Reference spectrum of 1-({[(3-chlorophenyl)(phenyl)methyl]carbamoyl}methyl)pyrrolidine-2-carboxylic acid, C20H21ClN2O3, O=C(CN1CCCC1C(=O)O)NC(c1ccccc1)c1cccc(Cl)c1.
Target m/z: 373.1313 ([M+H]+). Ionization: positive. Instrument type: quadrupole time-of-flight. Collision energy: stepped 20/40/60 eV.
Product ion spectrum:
# m/z  rel_int [%]  Annotation
201.048  100  C13H10Cl+
166.078  64  C13H10+
165.071  47  C13H9+
128.072  10  C6H10NO2+
327.127  8  C19H20ClN2O+
373.133  6  C20H22ClN2O3+
100.077  5  C5H10NO+
